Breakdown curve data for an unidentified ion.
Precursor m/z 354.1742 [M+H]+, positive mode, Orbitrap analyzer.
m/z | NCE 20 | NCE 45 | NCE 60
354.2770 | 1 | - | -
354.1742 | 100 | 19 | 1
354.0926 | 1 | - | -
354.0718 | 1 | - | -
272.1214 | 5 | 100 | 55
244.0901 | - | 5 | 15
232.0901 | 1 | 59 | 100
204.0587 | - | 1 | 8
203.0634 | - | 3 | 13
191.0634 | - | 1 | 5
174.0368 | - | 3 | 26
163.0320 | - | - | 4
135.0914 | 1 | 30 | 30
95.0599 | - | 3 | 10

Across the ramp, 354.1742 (C19H24N5S+) is the base peak at the low end and 232.0901 (C12H14N3S+) at the high end.
1. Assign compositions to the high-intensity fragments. 272.1214 C15H18N3S+, 244.0901 C13H14N3S+, 232.0901 C12H14N3S+, 203.0634 C11H11N2S+, 174.0368 C10H8NS+, 135.0914 C8H11N2+, 95.0599 C5H7N2+
2. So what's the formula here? C19H23N5S
3. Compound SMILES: C1(Cn2cc(C)cn2)CN(c2nc(C)nc3sc4c(c23)CCCC4)C1
